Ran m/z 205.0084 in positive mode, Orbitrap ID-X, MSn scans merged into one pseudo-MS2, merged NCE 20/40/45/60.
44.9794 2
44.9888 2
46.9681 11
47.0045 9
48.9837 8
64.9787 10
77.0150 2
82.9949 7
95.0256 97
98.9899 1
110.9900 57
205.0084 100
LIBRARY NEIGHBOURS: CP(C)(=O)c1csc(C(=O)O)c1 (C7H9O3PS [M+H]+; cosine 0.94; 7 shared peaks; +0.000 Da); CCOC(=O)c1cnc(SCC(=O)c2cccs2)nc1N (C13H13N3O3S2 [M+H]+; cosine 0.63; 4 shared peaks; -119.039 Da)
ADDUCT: [M+H]+
CANDIDATE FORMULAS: C8H9ClO2S (-0.3 ppm), C7H9O3PS (+0.6 ppm), C6H3ClF2N4 (-1.5 ppm), C6H5FN2O3S (+3.1 ppm), C3H10Cl2N4S (+3.9 ppm); 6 CHNOPSFCl formulas within 5 ppm
FORMULA: C7H9O3PS
FRAGMENTS: 110.9900 C5H3OS+; 82.9949 C4H3S+; 47.0045 CH4P+
SMILES: CP(C)(=O)c1ccc(C(=O)O)s1
